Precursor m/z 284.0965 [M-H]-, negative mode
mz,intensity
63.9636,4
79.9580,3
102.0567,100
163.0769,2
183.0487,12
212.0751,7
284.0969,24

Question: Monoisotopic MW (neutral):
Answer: 285.1035
Question: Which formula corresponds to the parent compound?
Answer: C13H19NO4S
Question: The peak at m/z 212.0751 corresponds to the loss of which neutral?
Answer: C3H4O2
Question: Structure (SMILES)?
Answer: CCc1ccc(CS(=O)(=O)N(C)C(C)C(=O)O)cc1
Question: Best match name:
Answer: 2-[N-methyl(4-ethylphenyl)methanesulfonamido]propanoic acid
Question: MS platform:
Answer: Bruker timsTOF Pro 2
Question: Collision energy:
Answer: 20 eV
Question: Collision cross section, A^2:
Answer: 167.5
